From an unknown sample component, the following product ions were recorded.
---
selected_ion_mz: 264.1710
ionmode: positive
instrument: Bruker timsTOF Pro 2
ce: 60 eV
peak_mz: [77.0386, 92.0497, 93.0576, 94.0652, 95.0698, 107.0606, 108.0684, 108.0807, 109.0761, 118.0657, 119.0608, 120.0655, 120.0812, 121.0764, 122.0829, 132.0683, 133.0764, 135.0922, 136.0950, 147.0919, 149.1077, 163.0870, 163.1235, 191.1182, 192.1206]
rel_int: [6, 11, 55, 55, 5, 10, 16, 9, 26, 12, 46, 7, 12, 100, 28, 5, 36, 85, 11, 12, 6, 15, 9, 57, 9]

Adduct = [M+H]+
Formula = C14H21N3O2
Smiles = CNC(=O)CC1(O)CCCN(c2ccncc2C)C1
